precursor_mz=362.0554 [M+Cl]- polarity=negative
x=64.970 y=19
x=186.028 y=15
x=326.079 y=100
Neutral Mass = 327.0864
Formula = C11H16F3N3O3S
Neutral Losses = ClH (hydrogen chloride) to 326.079
Smiles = CCNS(=O)(=O)c1ccc(C(F)(F)F)nc1NCCOC
Instrument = Orbitrap ID-X
Collision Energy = stepped or merged NCE 15/20/60
